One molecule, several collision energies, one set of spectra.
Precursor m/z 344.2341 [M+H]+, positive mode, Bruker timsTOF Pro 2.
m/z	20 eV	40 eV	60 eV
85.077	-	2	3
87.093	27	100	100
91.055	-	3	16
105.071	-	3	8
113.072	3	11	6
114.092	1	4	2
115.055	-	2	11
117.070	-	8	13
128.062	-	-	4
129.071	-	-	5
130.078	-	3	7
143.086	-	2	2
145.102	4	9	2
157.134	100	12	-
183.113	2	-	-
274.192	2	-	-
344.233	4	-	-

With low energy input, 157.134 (C8H17N2O+) is the prominent product ion; with high energy input, 87.093 (C4H11N2+) is.
Question: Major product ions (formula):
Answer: 157.134 C8H17N2O+, 117.070 C9H9+, 115.055 C9H7+, 113.072 C5H9N2O+, 91.055 C7H7+, 87.093 C4H11N2+
Question: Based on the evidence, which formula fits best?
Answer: C20H29N3O2
Question: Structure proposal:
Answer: CC(C)C(=O)N1CCN(C(=O)NC2CC(C)(c3ccccc3)C2)CC1
Question: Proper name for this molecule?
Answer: N-(3-methyl-3-phenylcyclobutyl)-4-(2-methylpropanoyl)piperazine-1-carboxamide
